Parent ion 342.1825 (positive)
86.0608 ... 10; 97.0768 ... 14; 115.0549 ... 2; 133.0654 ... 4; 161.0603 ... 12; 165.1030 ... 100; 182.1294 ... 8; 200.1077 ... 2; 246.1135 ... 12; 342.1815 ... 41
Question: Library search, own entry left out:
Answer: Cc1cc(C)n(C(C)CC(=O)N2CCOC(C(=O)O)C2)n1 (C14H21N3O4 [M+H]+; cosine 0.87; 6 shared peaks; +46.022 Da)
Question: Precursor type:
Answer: [M+H]+
Question: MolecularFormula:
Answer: C19H23N3O3
Question: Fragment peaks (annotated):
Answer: 246.1135 C14H16NO3+; 165.1030 C9H13N2O+; 161.0603 C10H9O2+; 97.0768 C5H9N2+; 86.0608 C4H8NO+
Question: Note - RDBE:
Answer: 10
Question: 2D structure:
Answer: n1(C(C)CC(=O)NC2CC(C(=O)O)c3ccccc32)nc(C)cc1C
Question: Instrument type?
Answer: Bruker timsTOF Pro 2
Question: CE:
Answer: 20 eV
Question: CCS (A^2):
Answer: 185.7
